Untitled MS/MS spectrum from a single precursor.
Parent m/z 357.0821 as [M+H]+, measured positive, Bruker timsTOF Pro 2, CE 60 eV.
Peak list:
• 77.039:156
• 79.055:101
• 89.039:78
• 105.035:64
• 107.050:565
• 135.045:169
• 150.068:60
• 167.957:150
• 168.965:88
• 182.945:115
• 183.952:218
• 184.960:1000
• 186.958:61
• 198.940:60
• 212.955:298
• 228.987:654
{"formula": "C15H21BrN2O3", "groups": "lactam; methoxy; secondary amine; benzene ring; aryl bromide", "name": "3-{[(2-bromo-4,5-dimethoxyphenyl)methyl]amino}azepan-2-one", "smiles": "C1(=O)NCCCCC1NCc1cc(OC)c(OC)cc1Br"}
